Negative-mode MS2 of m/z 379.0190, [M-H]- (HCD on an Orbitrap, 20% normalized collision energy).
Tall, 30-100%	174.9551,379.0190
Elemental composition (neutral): C18H13BrN4O. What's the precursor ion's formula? C18H12BrN4O-. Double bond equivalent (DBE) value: 14.
